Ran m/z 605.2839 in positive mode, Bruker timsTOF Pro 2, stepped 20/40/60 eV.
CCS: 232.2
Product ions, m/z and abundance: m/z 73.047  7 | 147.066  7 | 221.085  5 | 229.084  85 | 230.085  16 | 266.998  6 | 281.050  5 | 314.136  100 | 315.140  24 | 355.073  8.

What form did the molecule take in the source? [2M+Na]+. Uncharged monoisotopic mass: 291.1471. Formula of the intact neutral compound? C16H21NO4. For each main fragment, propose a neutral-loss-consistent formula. 314.136 C16H21NNaO4+. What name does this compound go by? 2-{1-[1-(3-methoxy-4-methylphenyl)cyclopropyl]-N-methylformamido}propanoic acid. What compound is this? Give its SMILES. COc1cc(C2(C(=O)N(C)C(C)C(=O)O)CC2)ccc1C.
